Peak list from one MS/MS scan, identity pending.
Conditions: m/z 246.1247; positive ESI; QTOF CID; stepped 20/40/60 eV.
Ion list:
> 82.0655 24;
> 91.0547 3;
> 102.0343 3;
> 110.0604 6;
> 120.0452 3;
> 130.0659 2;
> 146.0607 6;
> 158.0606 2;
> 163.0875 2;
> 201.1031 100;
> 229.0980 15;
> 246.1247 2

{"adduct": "[M+H]+", "formula": "C13H15N3O2", "smiles": "N(CCOc1ccccc1C#N)C1(C(N)=O)CC1", "name": "1-{[2-(2-cyanophenoxy)ethyl]amino}cyclopropane-1-carboxamide"}
